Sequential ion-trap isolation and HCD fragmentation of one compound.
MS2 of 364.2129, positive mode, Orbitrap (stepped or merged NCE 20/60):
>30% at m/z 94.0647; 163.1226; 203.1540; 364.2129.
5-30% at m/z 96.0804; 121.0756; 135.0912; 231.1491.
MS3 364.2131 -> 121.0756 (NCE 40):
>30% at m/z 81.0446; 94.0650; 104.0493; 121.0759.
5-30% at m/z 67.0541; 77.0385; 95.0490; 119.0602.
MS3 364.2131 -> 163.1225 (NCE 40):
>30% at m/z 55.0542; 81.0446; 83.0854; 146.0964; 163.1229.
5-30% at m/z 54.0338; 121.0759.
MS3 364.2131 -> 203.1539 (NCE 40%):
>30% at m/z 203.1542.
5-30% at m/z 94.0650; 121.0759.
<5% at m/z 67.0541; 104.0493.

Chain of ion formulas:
C21H26N5O+ -(C14H17N3O)-> C7H9N2+
C21H26N5O+ -(C11H11N3O)-> C10H15N2+
C21H26N5O+ -(C8H7N3O)-> C13H19N2+
1. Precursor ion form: [M+H]+
2. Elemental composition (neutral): C21H25N5O
3. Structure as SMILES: O=C(Nc1ccc2[nH]ncc2c1)C1CCn2c(cnc2C2CCCCC2)C1
